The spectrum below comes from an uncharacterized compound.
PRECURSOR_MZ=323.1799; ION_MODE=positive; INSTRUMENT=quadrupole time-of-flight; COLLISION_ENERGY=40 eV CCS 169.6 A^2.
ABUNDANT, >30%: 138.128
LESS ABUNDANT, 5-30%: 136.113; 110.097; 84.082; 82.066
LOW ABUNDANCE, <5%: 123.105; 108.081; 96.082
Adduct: [M+H]+
Precursor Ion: C17H27N2O2S+
Formula: C17H26N2O2S
Rdbe: 6
Smiles: C=C(C)CN1CCC(Nc2ccccc2S(=O)(=O)CC)CC1
